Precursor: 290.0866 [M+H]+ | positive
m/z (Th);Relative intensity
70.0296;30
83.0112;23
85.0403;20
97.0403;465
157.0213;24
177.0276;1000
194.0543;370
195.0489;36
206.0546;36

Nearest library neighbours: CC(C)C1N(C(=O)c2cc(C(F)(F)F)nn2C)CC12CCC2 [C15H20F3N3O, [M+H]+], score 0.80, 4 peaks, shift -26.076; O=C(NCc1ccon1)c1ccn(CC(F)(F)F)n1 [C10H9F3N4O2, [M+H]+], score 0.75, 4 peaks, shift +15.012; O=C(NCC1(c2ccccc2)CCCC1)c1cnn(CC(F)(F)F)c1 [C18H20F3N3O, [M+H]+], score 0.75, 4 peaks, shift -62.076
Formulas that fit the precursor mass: C10H10F3N5O2 (+2.3 ppm), C14H18Cl2FN (-2.5 ppm), C9H21Cl2N3OS (+3.8 ppm), C10H13F2N5OS (-5.4 ppm), C7H14F3N5O2S (-9.4 ppm); 34 CHNOPSFCl formulas within 10 ppm
Proposed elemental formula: C10H10F3N5O2
Q: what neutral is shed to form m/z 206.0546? C3H4N2O
Putative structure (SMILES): FC(F)(F)Cn1ccc(C(=O)NCc2c[nH]c(=O)[nH]2)n1
Common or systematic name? N-[(2-oxo-2,3-dihydro-1H-imidazol-4-yl)methyl]-1-(2,2,2-trifluoroethyl)-1H-pyrazole-3-carboxamide
MS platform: Bruker timsTOF Pro 2
CE: stepped 20/40/60 eV
CCS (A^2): 166.9
